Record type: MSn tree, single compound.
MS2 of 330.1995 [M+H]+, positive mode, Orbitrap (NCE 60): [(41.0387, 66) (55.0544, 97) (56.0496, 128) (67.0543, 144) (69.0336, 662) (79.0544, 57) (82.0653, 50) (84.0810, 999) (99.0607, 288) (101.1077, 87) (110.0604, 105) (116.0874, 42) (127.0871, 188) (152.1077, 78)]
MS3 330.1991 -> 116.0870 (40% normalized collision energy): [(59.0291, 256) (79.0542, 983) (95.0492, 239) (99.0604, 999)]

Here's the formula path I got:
C16H26F2N3O2+ -(C10H15FN2O2)-> C6H11FN+
Question: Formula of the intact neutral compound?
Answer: C16H25F2N3O2
Question: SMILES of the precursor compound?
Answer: O=C(NC1CCN(C(=O)C2CC2)CC1)NC1CCC(F)(F)CC1
